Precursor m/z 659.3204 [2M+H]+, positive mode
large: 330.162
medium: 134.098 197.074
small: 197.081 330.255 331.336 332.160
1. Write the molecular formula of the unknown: C18H23N3OS
2. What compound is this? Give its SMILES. Cc1ccc(C(C)(C)NC(=O)c2sc(CC3CC3)nc2C)cn1
3. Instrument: Bruker timsTOF Pro 2
4. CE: 60 eV
5. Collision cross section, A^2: 252.2
